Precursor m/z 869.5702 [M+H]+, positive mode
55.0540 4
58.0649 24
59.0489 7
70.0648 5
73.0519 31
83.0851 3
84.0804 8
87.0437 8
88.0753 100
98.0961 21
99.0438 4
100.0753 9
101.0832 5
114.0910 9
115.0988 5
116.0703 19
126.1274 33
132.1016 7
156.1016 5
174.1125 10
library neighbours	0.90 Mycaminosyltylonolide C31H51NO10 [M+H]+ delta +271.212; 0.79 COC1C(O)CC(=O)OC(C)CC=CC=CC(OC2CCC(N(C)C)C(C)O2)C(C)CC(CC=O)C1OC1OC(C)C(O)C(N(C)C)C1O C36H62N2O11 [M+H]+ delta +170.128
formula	C46H80N2O13
groups	lactone; ketone; alcohol; methoxy; tertiary amine; piperidine
smiles	CCC1OC(=O)CC(O)C(C)C(OC2OC(C)C(O)C(N(C)C)C2O)C(CCN2CC(C)CC(C)C2)CC(C)C(=O)C=CC(C)=CC1COC1OC(C)C(O)C(OC)C1OC
name	Tilmicosin
instrument	Orbitrap ID-X
collision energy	NCE 60
